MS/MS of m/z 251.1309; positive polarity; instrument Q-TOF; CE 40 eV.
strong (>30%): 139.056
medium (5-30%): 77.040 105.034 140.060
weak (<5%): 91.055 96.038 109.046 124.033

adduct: [M+H]+
neutral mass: 250.1230
precursor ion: C12H16FN4O+
fragments: 139.056 C8H8FO+, 109.046 C7H6F+, 105.034 C7H5O+, 96.038 C6H5F+
diagnostic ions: 109.046 = fluorobenzyl
formula: C12H15FN4O
rdbe: 7
groups: methoxy; aniline nitrogen; benzene ring; aryl fluoride
smiles: c1cc(OC)c(F)cc1CNc1nc(C)nn1C
